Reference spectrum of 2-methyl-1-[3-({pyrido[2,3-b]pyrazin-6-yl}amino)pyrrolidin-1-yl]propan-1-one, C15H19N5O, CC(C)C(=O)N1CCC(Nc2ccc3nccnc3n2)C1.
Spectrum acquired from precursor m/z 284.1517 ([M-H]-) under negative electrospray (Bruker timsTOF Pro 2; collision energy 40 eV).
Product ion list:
144.0560  100 (C8H6N3-)
185.0827  16 (C10H9N4-)
145.0521  12 (C7H5N4-)
159.0664  3 (C8H7N4-)
91.0295  3 (C5H3N2-)
CCS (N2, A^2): 196.8
